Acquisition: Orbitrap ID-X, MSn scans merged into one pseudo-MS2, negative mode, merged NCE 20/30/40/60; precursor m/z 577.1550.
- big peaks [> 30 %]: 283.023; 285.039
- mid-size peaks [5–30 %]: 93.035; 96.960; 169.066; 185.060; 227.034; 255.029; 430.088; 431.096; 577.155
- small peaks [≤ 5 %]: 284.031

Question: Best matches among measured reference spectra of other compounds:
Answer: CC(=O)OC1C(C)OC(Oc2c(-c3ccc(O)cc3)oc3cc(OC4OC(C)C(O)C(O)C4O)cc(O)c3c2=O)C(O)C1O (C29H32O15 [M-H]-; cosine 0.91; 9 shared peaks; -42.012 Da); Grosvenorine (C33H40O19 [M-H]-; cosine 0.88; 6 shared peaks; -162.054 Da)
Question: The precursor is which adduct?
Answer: [M-H]-
Question: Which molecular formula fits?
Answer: C27H30O14
Question: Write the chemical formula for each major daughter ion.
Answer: 431.096 C21H19O10-; 430.088 C21H18O10-; 285.039 C15H9O6-; 283.023 C15H7O6-; 255.029 C14H7O5-
Question: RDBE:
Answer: 13
Question: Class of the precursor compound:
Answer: Flavonoids / Flavonoid glycosides
Question: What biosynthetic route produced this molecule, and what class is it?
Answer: Shikimates and Phenylpropanoids / Flavonoids
Question: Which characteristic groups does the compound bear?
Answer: phenol, alcohol, glycoside, benzene ring
Question: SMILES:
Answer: CC1OC(Oc2cc(O)c3c(=O)c(OC4OC(C)C(O)C(O)C4O)c(-c4ccc(O)cc4)oc3c2)C(O)C(O)C1O
Question: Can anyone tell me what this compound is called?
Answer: Kaempferitrin
